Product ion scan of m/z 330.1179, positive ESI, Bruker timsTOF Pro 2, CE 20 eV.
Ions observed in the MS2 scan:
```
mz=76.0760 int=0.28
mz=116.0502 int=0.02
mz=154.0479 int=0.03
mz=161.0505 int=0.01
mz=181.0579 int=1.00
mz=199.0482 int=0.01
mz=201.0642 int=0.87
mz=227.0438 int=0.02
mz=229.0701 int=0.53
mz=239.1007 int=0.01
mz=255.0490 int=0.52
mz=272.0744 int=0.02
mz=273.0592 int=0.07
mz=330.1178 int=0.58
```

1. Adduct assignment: [M+H]+
2. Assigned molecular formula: C13H14F3N5O2
3. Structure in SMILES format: CC(CO)NC(=O)Nc1cn(-c2ccccc2C(F)(F)F)nn1
